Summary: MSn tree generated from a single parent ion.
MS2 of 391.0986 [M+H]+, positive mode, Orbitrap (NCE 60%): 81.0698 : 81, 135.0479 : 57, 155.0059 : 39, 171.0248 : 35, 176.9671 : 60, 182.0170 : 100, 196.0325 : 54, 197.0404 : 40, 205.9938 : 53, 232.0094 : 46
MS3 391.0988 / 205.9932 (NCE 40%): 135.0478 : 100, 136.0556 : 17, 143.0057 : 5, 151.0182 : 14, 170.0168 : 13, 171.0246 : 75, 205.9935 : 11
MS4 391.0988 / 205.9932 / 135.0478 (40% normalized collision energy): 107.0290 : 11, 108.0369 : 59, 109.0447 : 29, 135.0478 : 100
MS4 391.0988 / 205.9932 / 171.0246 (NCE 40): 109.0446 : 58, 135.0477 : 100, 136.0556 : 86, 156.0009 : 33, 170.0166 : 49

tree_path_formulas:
C17H22Cl2FN2O3+, minus C9H15NO3 gives C8H7Cl2FN+, minus Cl gives C8H7ClFN+
formula	C17H21Cl2FN2O3
smiles	O=C(NC1CCC(O)CC1)N1CCOC(c2cc(F)c(Cl)cc2Cl)C1
